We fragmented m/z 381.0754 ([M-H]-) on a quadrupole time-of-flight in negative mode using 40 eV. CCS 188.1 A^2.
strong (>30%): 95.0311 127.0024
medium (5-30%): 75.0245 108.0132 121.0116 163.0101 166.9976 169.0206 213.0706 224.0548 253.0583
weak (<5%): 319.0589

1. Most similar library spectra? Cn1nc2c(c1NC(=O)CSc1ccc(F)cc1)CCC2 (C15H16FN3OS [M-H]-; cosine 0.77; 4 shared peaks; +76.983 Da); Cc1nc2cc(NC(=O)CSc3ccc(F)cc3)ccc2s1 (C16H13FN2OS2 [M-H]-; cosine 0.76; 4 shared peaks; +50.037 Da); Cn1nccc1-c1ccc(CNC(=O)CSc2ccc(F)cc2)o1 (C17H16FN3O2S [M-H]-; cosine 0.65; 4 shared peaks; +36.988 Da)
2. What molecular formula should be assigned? C17H19FN2O3S2
3. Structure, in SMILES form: c1(C)ccc(NC(=O)CSc2ccccc2F)cc1S(=O)(=O)N(C)C
